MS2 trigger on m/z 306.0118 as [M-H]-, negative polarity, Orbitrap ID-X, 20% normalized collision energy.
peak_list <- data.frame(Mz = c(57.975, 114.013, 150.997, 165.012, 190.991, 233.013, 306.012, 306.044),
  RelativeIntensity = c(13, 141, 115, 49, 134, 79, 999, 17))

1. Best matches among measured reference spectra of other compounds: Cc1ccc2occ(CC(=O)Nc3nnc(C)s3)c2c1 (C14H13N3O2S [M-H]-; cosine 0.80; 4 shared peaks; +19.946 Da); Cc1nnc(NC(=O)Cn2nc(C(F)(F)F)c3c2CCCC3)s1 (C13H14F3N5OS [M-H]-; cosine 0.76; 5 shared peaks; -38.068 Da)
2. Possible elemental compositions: C10H11ClFN3O3S (-1.0 ppm), C13H7ClF5N (+1.2 ppm), C11H9N5O2S2 (-2.2 ppm), C11H15ClNO3PS (-2.6 ppm); 37 CHNOPSFCl formulas within 5 ppm
3. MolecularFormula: C11H9N5O2S2
4. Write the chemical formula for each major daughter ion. 190.991 C8H3N2O2S-, 165.012 C7H5N2OS-, 150.997 C6H3N2OS-, 114.013 C3H4N3S-
5. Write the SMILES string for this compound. Cc1nnc(NC(=O)Cn2cnc3sccc3c2=O)s1
